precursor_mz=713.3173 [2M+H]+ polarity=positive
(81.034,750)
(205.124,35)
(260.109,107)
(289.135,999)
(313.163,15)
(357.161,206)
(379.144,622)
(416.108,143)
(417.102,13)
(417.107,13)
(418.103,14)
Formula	C20H21FN2O3
Smiles	O=C1CC(C(=O)N2CCC(c3ccc(F)cc3)C2)CN1Cc1ccco1
Name	4-[3-(4-fluorophenyl)pyrrolidine-1-carbonyl]-1-[(furan-2-yl)methyl]pyrrolidin-2-one
Instrument	Bruker timsTOF Pro 2
Collision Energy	40 eV
Ccs	263.5
